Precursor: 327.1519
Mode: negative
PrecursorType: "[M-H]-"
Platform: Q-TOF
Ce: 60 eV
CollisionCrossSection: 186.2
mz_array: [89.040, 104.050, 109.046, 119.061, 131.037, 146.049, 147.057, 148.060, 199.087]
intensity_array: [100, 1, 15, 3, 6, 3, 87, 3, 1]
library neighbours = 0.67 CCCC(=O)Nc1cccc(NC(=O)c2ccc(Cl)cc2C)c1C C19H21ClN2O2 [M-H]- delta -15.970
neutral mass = 328.1587
formula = C19H21FN2O2
name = N-(3-butanamido-2-methylphenyl)-2-fluoro-3-methylbenzamide
smiles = CCCC(=O)Nc1cccc(NC(=O)c2cccc(C)c2F)c1C
